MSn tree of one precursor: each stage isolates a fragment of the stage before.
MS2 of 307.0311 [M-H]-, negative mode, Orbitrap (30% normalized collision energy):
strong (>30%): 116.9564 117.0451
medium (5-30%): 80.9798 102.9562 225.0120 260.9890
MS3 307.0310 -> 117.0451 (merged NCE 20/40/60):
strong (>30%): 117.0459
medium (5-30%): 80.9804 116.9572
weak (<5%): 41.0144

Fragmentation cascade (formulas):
C14H12ClN2O2S- -(C7H7ClO2S)-> C7H5N2-
Question: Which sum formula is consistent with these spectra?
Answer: C14H13ClN2O2S
Question: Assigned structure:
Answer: CCOc1ccccc1C=NNC(=O)c1ccc(Cl)s1
